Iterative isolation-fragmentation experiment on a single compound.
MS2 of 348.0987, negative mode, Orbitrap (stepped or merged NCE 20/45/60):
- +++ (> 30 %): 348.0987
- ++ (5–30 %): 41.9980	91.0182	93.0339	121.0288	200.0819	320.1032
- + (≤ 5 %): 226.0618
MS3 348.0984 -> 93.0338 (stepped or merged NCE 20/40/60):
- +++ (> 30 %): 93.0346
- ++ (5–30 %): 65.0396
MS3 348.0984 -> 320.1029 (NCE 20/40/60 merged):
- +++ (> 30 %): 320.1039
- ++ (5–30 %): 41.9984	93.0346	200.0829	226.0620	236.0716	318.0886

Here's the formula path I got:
C19H14N3O4- -(C13H9N3O3)-> C6H5O-
C19H14N3O4- -(CO)-> C18H14N3O3-
Ionized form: [M-H]-
From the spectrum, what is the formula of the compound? C19H15N3O4
Structure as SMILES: Cn1nc(-c2ccc(NC(=O)c3ccc4c(c3)OCO4)cc2)ccc1=O
